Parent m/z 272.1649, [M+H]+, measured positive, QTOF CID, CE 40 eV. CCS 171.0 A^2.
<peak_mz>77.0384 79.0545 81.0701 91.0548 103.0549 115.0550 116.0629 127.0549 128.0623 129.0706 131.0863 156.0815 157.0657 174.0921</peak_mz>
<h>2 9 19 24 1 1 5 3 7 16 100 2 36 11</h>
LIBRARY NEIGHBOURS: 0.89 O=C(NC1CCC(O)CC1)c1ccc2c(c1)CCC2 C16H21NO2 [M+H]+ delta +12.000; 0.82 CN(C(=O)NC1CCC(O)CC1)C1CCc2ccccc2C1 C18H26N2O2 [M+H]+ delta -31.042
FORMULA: C17H21NO2
FRAGMENTS: 174.0921 C11H12NO+; 157.0657 C11H9O+; 131.0863 C10H11+; 129.0706 C10H9+; 128.0623 C10H8+; 91.0548 C7H7+; 81.0701 C6H9+; 79.0545 C6H7+
SMILES: O=C(NC1CCC(O)CC1)c1ccc2c(c1)CCC=C2
NAME: N-[(1r,4r)-4-hydroxycyclohexyl]-7,8-dihydronaphthalene-2-carboxamide
